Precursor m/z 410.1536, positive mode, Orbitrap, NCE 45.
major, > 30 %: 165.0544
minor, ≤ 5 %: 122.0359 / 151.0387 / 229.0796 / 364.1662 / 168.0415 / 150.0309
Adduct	[M+H]+
Neutral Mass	409.1460
Formula	C22H23N3O3S
Precursor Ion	C22H24N3O3S+
Groups	amide; methoxy; thioether; benzene ring; pyrazole
Smiles	COc1cccc(C(=O)Nc2c3c(nn2-c2cc(C)cc(C)c2)CSC3)c1OC
